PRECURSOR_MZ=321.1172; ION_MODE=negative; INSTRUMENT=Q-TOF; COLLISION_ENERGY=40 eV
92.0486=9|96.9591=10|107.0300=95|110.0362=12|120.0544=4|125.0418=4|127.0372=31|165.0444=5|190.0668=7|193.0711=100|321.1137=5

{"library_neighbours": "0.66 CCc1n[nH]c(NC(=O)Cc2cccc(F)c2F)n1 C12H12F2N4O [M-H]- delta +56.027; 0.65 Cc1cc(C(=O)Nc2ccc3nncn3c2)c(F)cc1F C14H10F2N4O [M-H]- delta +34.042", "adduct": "[M-H]-", "neutral_mass": "322.1241", "formula": "C15H16F2N4O2", "fragments": "193.0711 C8H9N4O2-, 190.0668 C11H9FNO-, 127.0372 C7H5F2-, 110.0362 C4H4N3O-, 107.0300 C7H4F-", "smiles": "c1(C)n[nH]c(C2OCCC2NC(=O)c2cc(C)c(F)cc2F)n1"}
